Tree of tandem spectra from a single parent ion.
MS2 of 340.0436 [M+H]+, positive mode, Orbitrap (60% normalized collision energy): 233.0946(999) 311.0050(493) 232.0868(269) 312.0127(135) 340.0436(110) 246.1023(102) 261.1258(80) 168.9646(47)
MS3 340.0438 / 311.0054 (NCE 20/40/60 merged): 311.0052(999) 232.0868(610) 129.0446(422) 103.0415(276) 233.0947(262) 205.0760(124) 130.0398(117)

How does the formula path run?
C17H15BrN3+, minus C2H5 gives C15H10BrN3+
- Formula: C17H14BrN3
- Candidate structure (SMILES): CCn1c2ccccc2n2cc(-c3ccc(Br)cc3)nc12
- Identified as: 2-(4-bromophenyl)-9-ethyl-9H-imidazo[1,2-a]benzimidazole
